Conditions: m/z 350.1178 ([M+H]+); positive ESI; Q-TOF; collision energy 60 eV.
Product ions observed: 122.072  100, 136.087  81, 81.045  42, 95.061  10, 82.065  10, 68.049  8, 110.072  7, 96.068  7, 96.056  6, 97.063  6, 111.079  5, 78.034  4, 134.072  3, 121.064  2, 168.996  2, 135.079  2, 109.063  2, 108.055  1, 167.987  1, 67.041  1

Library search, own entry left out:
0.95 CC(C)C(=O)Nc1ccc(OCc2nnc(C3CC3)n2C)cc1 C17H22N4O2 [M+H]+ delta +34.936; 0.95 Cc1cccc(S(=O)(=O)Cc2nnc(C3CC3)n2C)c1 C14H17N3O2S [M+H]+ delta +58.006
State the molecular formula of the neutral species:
C16H19N3O4S
Contained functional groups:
sulfone; benzene ring
Translate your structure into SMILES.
n1nc(C2CC2)n(C)c1CS(=O)(=O)c1ccc2c(c1)OCCCO2
